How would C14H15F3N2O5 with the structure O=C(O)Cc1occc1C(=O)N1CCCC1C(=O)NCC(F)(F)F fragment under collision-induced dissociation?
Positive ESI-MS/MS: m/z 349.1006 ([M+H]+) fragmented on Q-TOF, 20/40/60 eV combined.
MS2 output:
70.0658 : 28 C4H8N+
97.0289 : 10 C5H5O2+
125.0238 : 100 C6H5O3+
135.0080 : 8 C7H3O3+
153.0188 : 16 C7H5O4+
197.0899 : 15 C7H12F3N2O+
222.0766 : 27 C11H12NO4+
250.0716 : 14 C12H12NO5+
331.0908 : 4 C14H14F3N2O4+
349.1029 : 2 C14H16F3N2O5+
